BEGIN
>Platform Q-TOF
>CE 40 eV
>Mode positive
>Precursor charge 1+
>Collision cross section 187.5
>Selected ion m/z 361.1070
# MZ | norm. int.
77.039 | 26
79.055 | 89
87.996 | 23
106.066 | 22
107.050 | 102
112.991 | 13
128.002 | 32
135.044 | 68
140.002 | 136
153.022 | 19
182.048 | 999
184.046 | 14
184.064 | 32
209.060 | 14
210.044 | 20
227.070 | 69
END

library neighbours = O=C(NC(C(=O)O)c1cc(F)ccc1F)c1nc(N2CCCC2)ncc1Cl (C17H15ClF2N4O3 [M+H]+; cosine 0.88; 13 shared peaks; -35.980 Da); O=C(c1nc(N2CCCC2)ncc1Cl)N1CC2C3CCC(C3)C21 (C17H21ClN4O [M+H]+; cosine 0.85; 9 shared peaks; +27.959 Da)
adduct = [M+H]+
formula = C17H17ClN4O3
fragments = 182.048 C8H9ClN3+; 140.002 C5H3ClN3+; 135.044 C8H7O2+; 107.050 C7H7O+; 79.055 C6H7+
rdbe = 11
smiles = O=C(NC(C(=O)O)c1ccccc1)c1nc(N2CCCC2)ncc1Cl
